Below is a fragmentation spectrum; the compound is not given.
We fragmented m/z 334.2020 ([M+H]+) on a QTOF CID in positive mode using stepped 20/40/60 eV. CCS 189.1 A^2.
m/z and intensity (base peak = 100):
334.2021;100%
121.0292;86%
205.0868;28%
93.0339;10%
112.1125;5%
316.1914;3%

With [M+H]+ as the ion type, we get M = 334.2020 - 1.0073 = 333.1947.
The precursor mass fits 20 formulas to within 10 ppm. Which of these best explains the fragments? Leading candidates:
C12H27N7O2S +0.1 ppm, 100%
C19H27NO4 +2.1 ppm, 100%
C10H26F3N7S +7.4 ppm, 69%
Fragment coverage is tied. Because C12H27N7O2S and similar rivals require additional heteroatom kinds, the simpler C19H27NO4 is chosen (+2.1 ppm; RDBE 7).
Reading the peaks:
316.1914 C19H26NO3+, loss of water (H2O)
205.0868 C12H13O3+, loss of C7H15NO
121.0292 C7H5O2+, loss of C12H23NO2
112.1125 C7H14N+, loss of C12H14O4
93.0339 C6H5O+, loss of C13H23NO3
Annotation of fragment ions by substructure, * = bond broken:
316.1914 *C1CCN(C(=O)c2ccc(OC3CCOCC3)cc2)CC1(C)C
205.0868 *C(=O)c1ccc(OC2CCOCC2)cc1
121.0292 *Oc1ccc(C(*)=O)cc1
112.1125 *C1CCN(*)CC1(C)C
Taken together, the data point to CC1(C)CN(C(=O)c2ccc(OC3CCOCC3)cc2)CCC1O (C19H27NO4).
